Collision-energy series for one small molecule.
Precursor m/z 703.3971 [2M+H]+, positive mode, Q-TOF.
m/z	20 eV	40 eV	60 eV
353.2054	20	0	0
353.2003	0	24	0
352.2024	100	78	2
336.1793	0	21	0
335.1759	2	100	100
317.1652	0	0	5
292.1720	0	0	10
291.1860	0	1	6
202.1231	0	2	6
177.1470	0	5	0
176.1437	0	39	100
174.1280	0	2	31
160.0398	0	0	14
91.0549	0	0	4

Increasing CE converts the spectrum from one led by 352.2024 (C21H26N3O2+) to one led by 335.1759 (C21H23N2O2+).
Fragments	352.2024 C21H26N3O2+, 335.1759 C21H23N2O2+, 176.1437 C12H18N+, 174.1280 C12H16N+, 160.0398 C9H6NO2+
Formula	C21H25N3O2
Name	3-benzyl-N-[(3-carbamoylphenyl)methyl]piperidine-1-carboxamide
Smiles	NC(=O)c1cccc(CNC(=O)N2CCCC(Cc3ccccc3)C2)c1
